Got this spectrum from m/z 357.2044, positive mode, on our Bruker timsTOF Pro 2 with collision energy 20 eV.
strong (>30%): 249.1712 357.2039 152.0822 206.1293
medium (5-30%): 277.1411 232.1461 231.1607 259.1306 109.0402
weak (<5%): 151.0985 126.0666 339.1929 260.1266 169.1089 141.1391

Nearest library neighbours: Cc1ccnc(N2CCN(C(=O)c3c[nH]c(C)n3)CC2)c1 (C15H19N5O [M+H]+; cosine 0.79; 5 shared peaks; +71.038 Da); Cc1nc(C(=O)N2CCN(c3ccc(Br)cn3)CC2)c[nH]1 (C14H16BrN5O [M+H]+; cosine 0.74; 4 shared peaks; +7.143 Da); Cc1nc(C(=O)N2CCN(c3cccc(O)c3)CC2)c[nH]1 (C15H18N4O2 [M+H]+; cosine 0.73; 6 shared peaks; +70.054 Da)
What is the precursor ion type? [M+H]+
Anyone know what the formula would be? C18H24N6O2
In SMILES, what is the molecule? Cc1cn[nH]c1C(=O)N1CCN(C(=O)c2[nH]ncc2C)C2CCCCC21
